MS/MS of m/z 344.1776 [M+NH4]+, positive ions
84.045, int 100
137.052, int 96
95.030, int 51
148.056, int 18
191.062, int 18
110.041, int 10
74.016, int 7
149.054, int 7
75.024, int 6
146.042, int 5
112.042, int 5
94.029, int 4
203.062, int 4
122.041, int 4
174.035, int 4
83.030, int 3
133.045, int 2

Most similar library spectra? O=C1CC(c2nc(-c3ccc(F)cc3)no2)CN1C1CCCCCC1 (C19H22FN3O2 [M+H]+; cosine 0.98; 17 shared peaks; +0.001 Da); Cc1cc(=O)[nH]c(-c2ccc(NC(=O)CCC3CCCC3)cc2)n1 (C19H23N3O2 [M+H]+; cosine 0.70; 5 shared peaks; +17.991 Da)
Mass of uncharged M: 326.1442
Formulas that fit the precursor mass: C16H20F2N2O3 (-1.3 ppm), C18H24ClFO2 (-3.4 ppm), C14H20ClFN6 (+4.8 ppm), C15H28Cl2O3 (+6.8 ppm), C16H23FN2O2S (-8.1 ppm); 43 CHNOPSFCl formulas within 10 ppm
Which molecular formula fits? C16H20F2N2O3
For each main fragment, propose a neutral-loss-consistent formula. 148.056 C9H7FN+, 94.029 C5H4NO+, 84.045 C4H6NO+
DBE: 7
Functional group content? amide, benzene ring, morpholine, aryl fluoride
In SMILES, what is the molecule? O=C(CCc1cc(F)ccc1F)NCCC(=O)N1CCOCC1
MS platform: Bruker timsTOF Pro 2
CE: 60 eV
CCS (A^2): 187.7
